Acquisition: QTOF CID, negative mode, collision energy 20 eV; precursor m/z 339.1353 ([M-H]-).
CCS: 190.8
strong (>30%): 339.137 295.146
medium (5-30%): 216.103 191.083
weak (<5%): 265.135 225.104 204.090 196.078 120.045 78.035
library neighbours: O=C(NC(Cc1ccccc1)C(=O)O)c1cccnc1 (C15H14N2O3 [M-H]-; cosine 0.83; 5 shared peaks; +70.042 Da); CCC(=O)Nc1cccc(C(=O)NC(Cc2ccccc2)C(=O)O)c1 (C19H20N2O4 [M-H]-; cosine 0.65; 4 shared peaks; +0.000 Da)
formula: C19H20N2O4
neutral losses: CO2 (carbon dioxide) to 295.146
smiles: O=C(O)c1ccc(C(=O)N(CCc2ccccc2)C2CCOC2)cn1
